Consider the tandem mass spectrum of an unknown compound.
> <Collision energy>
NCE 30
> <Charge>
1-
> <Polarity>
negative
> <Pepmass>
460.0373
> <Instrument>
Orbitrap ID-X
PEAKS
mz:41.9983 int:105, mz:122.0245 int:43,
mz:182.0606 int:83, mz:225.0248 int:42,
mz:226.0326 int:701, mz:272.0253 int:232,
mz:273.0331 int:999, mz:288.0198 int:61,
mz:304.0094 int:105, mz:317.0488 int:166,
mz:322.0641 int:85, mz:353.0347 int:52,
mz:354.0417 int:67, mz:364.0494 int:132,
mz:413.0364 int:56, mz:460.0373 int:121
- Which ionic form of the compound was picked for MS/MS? [M-H]-
- what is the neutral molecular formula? C18H15N5O6S2
- Assigned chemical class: Benzenesulfonamides
- SMILES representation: COc1nccnc1NS(=O)(=O)c1ccc(NC(=O)C=Cc2ccc([N+](=O)[O-])s2)cc1
- Name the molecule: Necrosulfonamide
